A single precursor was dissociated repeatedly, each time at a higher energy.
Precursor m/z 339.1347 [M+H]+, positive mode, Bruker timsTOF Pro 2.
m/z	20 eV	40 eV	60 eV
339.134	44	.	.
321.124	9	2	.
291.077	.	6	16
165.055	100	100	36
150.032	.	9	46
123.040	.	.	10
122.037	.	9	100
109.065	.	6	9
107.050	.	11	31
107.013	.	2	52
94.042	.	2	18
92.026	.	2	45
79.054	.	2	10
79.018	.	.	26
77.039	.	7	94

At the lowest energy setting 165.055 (C9H9O3+) is the base peak; at the highest, 122.037 (C7H6O2+) is.
Annotate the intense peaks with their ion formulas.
291.077 C17H11N2O3+, 165.055 C9H9O3+, 122.037 C7H6O2+, 107.050 C7H7O+, 94.042 C6H6O+, 92.026 C6H4O+, 79.054 C6H7+, 77.039 C6H5+
What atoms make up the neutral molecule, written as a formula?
C19H18N2O4
Structure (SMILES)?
COc1ccc(OC)c(C(=O)Nc2cccc3c(OC)ccnc23)c1
